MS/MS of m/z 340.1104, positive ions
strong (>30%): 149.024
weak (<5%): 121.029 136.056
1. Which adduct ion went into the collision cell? [M+H]+
2. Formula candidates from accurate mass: C18H14FN3O3 (+3.6 ppm), C21H13N3O2 (+6.9 ppm), C23H14FNO (-8.3 ppm); 74 CHNOPSFCl formulas within 10 ppm
3. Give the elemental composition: C18H14FN3O3
4. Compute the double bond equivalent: 13
5. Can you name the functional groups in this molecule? amide; benzene ring; pyrazole; aryl fluoride
6. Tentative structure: Cc1c(NC(=O)c2cccc3c2OCO3)cnn1-c1ccccc1F
7. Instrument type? Bruker timsTOF Pro 2
8. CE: 40 eV
9. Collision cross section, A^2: 179.8
